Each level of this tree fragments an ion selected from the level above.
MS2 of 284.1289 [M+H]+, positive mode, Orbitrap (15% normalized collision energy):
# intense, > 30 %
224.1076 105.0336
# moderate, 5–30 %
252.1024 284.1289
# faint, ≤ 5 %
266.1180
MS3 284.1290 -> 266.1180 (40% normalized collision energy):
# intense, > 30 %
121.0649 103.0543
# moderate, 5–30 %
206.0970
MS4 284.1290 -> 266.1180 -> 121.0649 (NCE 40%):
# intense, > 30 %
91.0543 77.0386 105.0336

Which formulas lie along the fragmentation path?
C17H18NO3+ -(H2O)-> C17H16NO2+ -(C9H7NO)-> C8H9O+
Question: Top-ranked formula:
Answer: C17H17NO3
Question: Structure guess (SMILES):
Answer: COC(=O)C(Cc1ccccc1)NC(=O)c1ccccc1
Question: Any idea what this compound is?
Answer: N-Benzoyl-L-Phenylalanine Methyl Ester
